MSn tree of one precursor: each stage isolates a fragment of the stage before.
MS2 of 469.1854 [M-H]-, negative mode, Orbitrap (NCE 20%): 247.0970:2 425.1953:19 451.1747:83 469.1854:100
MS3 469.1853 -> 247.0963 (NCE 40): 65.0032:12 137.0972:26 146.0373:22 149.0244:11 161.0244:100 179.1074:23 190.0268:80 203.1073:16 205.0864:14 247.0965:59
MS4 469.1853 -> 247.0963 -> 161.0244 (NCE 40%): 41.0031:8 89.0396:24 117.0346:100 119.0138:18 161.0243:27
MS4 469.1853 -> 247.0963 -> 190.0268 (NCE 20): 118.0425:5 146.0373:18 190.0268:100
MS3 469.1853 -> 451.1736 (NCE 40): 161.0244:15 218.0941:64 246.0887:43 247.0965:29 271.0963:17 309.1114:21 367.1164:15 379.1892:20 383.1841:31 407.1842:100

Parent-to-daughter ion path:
C26H29O8- -(C12H14O4)-> C14H15O4- -(C5H10O)-> C9H5O3-
C26H29O8- -(C12H14O4)-> C14H15O4- -(C4H9)-> C10H6O4-
C26H29O8- -(H2O)-> C26H27O7-
Q: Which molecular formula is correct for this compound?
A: C26H30O8
Q: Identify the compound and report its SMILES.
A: CCCCCc1cc2cc(O)cc(Oc3c(O)cc(O)c(C(=O)O)c3CCCCC)c2c(=O)o1
